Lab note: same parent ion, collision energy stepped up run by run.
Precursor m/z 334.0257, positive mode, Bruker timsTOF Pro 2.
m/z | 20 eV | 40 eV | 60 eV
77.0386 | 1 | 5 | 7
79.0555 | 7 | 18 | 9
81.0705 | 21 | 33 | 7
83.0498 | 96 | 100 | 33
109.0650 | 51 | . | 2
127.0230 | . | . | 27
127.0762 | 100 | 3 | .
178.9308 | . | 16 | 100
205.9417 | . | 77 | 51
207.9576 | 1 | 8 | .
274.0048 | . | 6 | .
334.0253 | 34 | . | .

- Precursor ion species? [M+H]+
- Major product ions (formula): 205.9417 C6H3BrF2N+, 127.0762 C7H11O2+, 127.0230 C6H3F2N+, 109.0650 C7H9O+, 83.0498 C5H7O+, 81.0705 C6H9+
- Formula: C13H14BrF2NO2
- Enter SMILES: O=C(CCC1CCOC1)Nc1cc(Br)c(F)cc1F
